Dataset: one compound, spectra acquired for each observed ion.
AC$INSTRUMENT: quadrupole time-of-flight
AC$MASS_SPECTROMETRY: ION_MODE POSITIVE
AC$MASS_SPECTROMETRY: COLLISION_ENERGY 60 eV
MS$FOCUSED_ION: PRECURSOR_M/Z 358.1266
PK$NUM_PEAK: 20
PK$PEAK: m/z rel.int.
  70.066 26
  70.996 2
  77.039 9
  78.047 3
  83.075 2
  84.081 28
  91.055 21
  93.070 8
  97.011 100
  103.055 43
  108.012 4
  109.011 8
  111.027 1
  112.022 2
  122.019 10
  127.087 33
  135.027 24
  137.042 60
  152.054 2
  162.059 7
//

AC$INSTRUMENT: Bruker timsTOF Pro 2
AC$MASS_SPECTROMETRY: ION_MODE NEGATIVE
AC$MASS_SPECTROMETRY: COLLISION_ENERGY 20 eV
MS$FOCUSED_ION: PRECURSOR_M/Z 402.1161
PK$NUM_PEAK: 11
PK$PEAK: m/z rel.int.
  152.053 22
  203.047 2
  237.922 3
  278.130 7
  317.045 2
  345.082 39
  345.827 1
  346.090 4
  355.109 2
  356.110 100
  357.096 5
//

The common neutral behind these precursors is 357.1193 from 358.1266 as [M+H]+; 357.1179 from 402.1161 as [M+HCOO]-.
1. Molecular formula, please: C15H23N3O3S2
2. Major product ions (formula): from the [M+HCOO]- precursor, 356.110 C15H22N3O3S2-; 278.130 C14H20N3OS-; 152.053 C8H10NS-
3. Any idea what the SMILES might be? CS(=O)(=O)N1CCCC1CNC(=O)N1CCCC1c1cccs1
